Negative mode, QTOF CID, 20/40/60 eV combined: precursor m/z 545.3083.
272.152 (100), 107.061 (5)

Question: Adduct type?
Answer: [2M-H]-
Question: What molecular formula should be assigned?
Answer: C14H19N5O
Question: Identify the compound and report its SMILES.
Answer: C1(c2cc(C(=O)Nc3ccnn3CC(C)C)n[nH]2)CC1
